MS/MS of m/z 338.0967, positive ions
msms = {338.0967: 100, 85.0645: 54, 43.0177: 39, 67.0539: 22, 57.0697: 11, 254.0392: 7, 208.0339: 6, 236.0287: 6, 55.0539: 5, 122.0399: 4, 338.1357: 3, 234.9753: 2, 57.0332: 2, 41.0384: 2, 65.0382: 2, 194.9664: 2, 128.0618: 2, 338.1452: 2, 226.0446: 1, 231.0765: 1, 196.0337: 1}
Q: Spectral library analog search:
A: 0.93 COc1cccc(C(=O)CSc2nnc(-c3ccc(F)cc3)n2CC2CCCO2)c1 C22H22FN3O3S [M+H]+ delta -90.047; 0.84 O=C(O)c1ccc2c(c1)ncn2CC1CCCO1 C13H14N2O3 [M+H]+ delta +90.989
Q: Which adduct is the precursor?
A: [M+H]+
Q: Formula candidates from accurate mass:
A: C15H16FN3O3S (-0.6 ppm), C10H23Cl2FN3O2P (+1.6 ppm), C12H14F3N3O5 (+2.6 ppm); 42 CHNOPSFCl formulas within 5 ppm
Q: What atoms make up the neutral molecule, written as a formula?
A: C15H16FN3O3S
Q: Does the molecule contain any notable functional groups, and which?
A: carboxylic acid, thioether, benzene ring, aryl fluoride
Q: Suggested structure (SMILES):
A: O=C(O)CSc1nnc(-c2ccc(F)cc2)n1CC1CCCO1
Q: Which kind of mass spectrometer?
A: Orbitrap ID-X, MSn scans merged into one pseudo-MS2
Q: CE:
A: NCE 20/30/40/60 merged
